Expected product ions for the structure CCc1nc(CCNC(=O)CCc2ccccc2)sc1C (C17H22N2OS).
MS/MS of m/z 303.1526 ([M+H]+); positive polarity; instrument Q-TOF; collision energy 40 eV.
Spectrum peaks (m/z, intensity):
105.071 / 7 = C8H9+; 139.046 / 7 = C7H9NS+; 142.069 / 12 = C7H12NS+; 154.069 / 100 = C8H12NS+
